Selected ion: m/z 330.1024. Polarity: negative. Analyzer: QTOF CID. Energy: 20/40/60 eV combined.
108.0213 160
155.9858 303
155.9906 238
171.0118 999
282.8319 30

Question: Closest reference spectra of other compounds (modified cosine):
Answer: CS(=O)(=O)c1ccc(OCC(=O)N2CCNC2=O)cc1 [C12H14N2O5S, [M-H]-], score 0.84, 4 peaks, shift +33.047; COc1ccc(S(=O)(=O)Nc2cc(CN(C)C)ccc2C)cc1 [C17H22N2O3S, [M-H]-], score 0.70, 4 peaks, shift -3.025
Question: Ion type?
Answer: [M+HCOO]-
Question: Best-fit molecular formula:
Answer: C13H19NO4S
Question: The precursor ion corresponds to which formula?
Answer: C14H20NO6S-
Question: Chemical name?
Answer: N-[2-(4-methanesulfonylphenoxy)ethyl]butanamide
Question: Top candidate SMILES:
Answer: CCCC(=O)NCCOc1ccc(S(C)(=O)=O)cc1
